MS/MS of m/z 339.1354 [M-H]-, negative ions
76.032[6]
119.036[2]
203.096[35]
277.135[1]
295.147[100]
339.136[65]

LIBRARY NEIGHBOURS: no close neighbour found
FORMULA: C19H20N2O4
FRAGMENTS: 295.147 C18H19N2O2-, 203.096 C12H13NO2-, 76.032 C6H4-
NEUTRAL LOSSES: CO2 (carbon dioxide) to 295.147
SMILES: O=C(O)c1ccc(C(=O)N(Cc2ccncc2)CC2CCCO2)cc1
NAME: 4-{[(oxolan-2-yl)methyl][(pyridin-4-yl)methyl]carbamoyl}benzoic acid
INSTRUMENT: Bruker timsTOF Pro 2
COLLISION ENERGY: 20/40/60 eV combined
CCS: 193.7
